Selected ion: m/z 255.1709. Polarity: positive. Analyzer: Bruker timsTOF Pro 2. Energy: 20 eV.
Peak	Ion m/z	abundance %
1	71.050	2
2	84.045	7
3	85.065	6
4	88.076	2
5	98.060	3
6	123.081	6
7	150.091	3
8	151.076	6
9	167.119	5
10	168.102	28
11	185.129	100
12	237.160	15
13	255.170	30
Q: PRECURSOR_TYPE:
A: [M+H]+
Q: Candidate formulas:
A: C13H22N2O3 (+2.3 ppm), C11H19FN6 (-7.5 ppm), C13H25ClF2 (+9.2 ppm); 8 CHNOPSFCl formulas within 10 ppm
Q: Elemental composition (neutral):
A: C13H22N2O3
Q: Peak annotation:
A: 237.160 C13H21N2O2+; 185.129 C9H17N2O2+; 168.102 C9H14NO2+
Q: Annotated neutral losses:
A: H2O (water) to 237.160
Q: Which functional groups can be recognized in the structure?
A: amide, lactam
Q: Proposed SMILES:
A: CC(C)C(=O)NC1CCC(=O)NC1C1CCCO1
